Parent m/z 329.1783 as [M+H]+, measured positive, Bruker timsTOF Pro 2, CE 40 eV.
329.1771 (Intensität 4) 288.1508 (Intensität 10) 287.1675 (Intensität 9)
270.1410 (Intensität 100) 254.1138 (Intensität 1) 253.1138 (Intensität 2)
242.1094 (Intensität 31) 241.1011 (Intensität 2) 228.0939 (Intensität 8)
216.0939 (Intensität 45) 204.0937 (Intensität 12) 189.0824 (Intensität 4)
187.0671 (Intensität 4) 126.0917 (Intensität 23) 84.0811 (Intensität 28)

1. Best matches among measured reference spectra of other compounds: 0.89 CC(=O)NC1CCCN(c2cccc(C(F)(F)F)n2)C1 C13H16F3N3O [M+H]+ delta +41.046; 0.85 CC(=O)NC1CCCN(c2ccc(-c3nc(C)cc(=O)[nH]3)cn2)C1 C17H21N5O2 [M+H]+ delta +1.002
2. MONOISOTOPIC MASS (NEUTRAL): 328.1699
3. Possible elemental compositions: C20H25ClN2 (+1.2 ppm), C18H21FN4O (+3.3 ppm), C14H26F2O6 (+3.9 ppm), C14H30Cl2N2O2 (+7.9 ppm), C13H24N6O2S (+8.8 ppm); 38 CHNOPSFCl formulas within 10 ppm
4. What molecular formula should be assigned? C18H21FN4O
5. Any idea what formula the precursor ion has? C18H22FN4O+
6. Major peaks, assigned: 287.1675 C16H20FN4+; 270.1410 C16H17FN3+; 242.1094 C14H13FN3+; 228.0939 C13H11FN3+; 216.0939 C12H11FN3+; 204.0937 C11H11FN3+; 126.0917 C7H12NO+; 84.0811 C5H10N+
7. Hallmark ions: 84.0811 = tetrahydropyridinium (piperidine type)
8. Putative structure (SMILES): c1cc(F)cc(-c2cc(C)c(N3CCCC(NC(C)=O)C3)nn2)c1
9. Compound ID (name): N-{1-[6-(3-fluorophenyl)-4-methylpyridazin-3-yl]piperidin-3-yl}acetamide
